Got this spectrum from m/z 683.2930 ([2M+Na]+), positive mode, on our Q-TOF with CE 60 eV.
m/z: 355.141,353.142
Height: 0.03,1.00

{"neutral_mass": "330.1514", "formula": "C17H22N4OS", "fragments": "353.142 C17H22N4NaOS+"}
